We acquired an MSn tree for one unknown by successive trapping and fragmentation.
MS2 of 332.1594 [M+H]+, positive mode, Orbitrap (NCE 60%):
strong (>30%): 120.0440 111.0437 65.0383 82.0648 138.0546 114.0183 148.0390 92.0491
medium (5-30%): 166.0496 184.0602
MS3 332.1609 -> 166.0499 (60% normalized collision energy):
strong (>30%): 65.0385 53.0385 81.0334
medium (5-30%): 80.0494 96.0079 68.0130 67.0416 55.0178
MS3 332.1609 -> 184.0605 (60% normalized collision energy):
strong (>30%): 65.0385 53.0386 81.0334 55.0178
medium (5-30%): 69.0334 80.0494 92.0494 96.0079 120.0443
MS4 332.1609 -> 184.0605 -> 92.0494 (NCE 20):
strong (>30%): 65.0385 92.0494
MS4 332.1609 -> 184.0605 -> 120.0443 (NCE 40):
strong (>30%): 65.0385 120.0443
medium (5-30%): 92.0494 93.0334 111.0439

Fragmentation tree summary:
C17H22N3O4+ -(C9H14N2O)-> C8H8NO3+
FORMULA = C17H21N3O4
SMILES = CC(C)Oc1cc(CNC(=O)c2ncoc2C2CCCO2)ccn1
NAME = 5-(oxolan-2-yl)-N-{[2-(propan-2-yloxy)pyridin-4-yl]methyl}-1,3-oxazole-4-carboxamide
